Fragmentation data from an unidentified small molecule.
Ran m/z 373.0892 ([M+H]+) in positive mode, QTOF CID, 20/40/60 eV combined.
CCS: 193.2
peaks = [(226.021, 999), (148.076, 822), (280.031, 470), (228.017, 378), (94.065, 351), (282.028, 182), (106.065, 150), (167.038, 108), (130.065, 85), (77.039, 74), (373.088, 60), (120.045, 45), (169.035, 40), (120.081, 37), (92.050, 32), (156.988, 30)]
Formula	C18H17ClN4OS
Smiles	Cc1ccc(-n2cnnc2SCCC(=O)Nc2ccccc2)cc1Cl
